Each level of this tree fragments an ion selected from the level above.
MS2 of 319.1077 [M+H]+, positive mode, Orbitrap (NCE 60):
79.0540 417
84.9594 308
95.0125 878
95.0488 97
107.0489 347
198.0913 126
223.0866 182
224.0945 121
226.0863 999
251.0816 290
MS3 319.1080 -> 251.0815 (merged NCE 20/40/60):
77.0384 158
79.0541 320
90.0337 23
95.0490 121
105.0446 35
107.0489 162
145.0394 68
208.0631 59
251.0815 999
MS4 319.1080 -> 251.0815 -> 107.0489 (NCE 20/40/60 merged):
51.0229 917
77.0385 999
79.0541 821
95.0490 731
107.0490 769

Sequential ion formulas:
C19H15N2O3+ -(C4H4O)-> C15H11N2O2+
FORMULA: C19H14N2O3
SMILES: Cc1ccc2nc(-c3ccc(NC(=O)c4ccco4)cc3)oc2c1
